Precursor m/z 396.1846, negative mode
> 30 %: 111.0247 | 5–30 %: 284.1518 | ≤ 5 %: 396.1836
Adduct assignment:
[M-H]-
Possible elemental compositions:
C23H28ClN3O (-0.5 ppm), C21H24FN5O2 (+1.2 ppm), C20H28FNO6 (+4.6 ppm), C14H29F2N7S2 (+6.3 ppm), C19H23F4N5 (+7.3 ppm); 67 CHNOPSFCl formulas within 10 ppm
State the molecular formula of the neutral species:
C21H24FN5O2
Peak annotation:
284.1518 C15H18N5O-; 111.0247 C6H4FO-
Candidate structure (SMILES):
c1c(-c2c(C)nn(C)c2C)n[nH]c1C(=O)N1CCCC1COc1ccc(F)cc1
MS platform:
Bruker timsTOF Pro 2
Which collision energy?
20 eV
CCS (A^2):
213.6
